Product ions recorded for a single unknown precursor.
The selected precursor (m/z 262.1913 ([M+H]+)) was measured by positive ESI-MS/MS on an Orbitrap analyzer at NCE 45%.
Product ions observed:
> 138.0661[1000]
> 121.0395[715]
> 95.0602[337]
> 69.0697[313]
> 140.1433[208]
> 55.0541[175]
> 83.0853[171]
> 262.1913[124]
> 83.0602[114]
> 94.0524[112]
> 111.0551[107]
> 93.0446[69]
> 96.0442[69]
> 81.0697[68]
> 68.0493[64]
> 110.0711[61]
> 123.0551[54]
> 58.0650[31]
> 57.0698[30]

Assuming [M+H]+, subtracting the adduct gives 262.1913 - 1.0073 = 261.1840 Da for the neutral.
Searched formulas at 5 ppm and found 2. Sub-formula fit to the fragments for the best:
C15H23N3O -0.3 ppm, 100%
C12H24FN3O2 -4.7 ppm, 32%
Result: C15H23N3O explains the most MS/MS signal at -0.3 ppm, RDBE 6.
How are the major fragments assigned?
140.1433 C9H18N+, loss of C6H6N2O
138.0661 C6H8N3O+, loss of C9H16
121.0395 C6H5N2O+, loss of C9H19N
95.0602 C5H7N2+, loss of C10H17NO
83.0853 C6H11+, loss of C9H13N3O
69.0697 C5H9+, loss of C10H15N3O
55.0541 C4H7+, loss of C11H17N3O
These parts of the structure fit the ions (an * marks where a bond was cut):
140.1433 *NC(CC)C1CCCCC1
138.0661 *NC(=O)Cc1cncnc1
121.0395 *C(=O)Cc1cncnc1
95.0602 *Cc1cncnc1
Which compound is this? N-(1-cyclohexylpropyl)-2-(pyrimidin-5-yl)acetamide, C15H23N3O, SMILES c1ncncc1CC(=O)NC(CC)C1CCCCC1.
